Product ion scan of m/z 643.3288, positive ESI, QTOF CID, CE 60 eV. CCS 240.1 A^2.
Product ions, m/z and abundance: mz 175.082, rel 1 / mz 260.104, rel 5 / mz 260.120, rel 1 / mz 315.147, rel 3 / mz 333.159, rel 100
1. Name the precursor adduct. [2M+Na]+
2. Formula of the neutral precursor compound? C16H23FN2O3
3. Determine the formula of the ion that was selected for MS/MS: C32H46F2N4NaO6+
